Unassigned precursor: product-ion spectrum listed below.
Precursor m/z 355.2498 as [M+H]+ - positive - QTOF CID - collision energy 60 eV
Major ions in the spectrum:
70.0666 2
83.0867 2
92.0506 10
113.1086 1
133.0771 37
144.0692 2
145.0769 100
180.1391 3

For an [M+H]+ ion, the uncharged species has mass 355.2498 - 1.0073 = 354.2425 Da.
We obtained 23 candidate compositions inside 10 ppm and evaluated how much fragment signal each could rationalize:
C21H30N4O +1.6 ppm, 100%
C18H31FN4O2 -1.6 ppm, 100%
C14H27FN10 +5.9 ppm, 100%
Fragment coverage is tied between C21H30N4O and C14H27FN10; the assignment is C21H30N4O (+1.6 ppm, RDBE 9).
Peak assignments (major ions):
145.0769 C9H9N2+, loss of C12H22N2O
133.0771 C8H9N2+, loss of C13H22N2O
92.0506 C6H6N+, loss of C15H25N3O
Observed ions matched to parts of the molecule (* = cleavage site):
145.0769 *Cc1cnc2cc(C)ccn12
133.0771 *c1cnc2cc(C)ccn12
The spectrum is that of 2-cyclopentyl-N-[1-({7-methylimidazo[1,2-a]pyridin-3-yl}methyl)piperidin-4-yl]acetamide, C21H30N4O, SMILES Cc1ccn2c(CN3CCC(NC(=O)CC4CCCC4)CC3)cnc2c1.
